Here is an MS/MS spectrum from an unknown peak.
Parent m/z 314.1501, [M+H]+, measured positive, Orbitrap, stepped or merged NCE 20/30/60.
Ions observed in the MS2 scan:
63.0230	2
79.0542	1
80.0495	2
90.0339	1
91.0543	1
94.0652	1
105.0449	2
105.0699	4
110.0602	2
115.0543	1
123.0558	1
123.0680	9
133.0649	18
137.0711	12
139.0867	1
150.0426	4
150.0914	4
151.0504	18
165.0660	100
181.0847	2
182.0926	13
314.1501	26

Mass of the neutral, [M+H]+ basis: 314.1501 - 1.0073 = 313.1428 Da
5 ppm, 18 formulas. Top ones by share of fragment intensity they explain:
C17H19N3O3 +0.6 ppm, 100%
C14H20FN3O4 -3.1 ppm, 100%
C12H20ClN7O +3.3 ppm, 34%
C11H20N7O2P +3.9 ppm, 100%
Coverage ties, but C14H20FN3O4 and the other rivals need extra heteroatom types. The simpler C17H19N3O3 is right (+0.6 ppm; RDBE 10).
Assign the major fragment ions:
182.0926 C8H12N3O2+, loss of C9H8O
165.0660 C8H9N2O2+, loss of C9H11NO
151.0504 C7H7N2O2+, loss of C10H13NO
137.0711 C7H9N2O+, loss of C10H11NO2
133.0649 C9H9O+, loss of C8H11N3O2
Product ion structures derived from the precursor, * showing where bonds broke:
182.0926 *NC(=O)NCc1ccnc(OC)c1
165.0660 *C(=O)NCc1ccnc(OC)c1
151.0504 *Oc1cc(CNC(*)=O)ccn1
137.0711 *NCc1ccnc(OC)c1
Answer: C17H19N3O3, COc1cc(CNC(=O)NC2c3ccccc3CC2O)ccn1
